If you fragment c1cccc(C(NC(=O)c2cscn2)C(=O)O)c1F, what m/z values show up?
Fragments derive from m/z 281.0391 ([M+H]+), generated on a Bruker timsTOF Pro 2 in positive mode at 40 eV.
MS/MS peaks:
(129.0114,22)[C4H5N2OS+]  (125.0404,101)[C7H6FO+]  (124.0566,40)[C7H7FN+]  (113.9810,63)  (111.9858,999)  (97.0450,75)[C6H6F+]  (83.9904,79)[C3H2NS+]
